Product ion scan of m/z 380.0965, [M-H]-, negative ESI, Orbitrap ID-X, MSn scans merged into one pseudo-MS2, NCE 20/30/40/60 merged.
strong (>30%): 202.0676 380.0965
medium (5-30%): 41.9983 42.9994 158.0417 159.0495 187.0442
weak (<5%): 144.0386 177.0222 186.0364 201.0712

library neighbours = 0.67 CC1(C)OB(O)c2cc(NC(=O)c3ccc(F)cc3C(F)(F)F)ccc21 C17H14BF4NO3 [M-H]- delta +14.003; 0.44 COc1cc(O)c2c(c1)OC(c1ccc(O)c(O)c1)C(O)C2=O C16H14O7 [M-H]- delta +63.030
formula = C19H17BClN3O3
fragments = 202.0676 C10H9BNO3-; 186.0364 C9H5BNO3-; 158.0417 C8H5BNO2-; 42.9994 BO2-; 41.9983 CNO-
diagnostic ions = 41.9983 = cyanate
smiles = CC1(C)OB(O)c2cc(NC(=O)c3ccc(-n4cccn4)cc3Cl)ccc21
